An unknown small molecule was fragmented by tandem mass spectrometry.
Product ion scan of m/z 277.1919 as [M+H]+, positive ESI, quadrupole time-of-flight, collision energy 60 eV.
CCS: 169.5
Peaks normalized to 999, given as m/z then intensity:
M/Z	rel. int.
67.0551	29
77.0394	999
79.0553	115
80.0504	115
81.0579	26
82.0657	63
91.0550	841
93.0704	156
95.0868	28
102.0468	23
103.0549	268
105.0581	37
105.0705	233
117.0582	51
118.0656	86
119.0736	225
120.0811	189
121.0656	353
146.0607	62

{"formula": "C16H24N2O2", "smiles": "CCC1(CNC(=O)NCc2cccc(CO)c2)CCC1"}
